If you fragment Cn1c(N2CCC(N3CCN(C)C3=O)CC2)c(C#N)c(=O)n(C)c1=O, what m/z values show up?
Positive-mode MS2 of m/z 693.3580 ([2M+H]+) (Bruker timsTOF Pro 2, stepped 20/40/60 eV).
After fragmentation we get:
pico 101.071 intens. 0.12 (C4H9N2O+)
pico 168.077 intens. 0.09 (C7H10N3O2+)
pico 168.081 intens. 0.06
pico 347.183 intens. 1.00 (C16H23N6O3+)
Ion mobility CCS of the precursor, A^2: 246.6
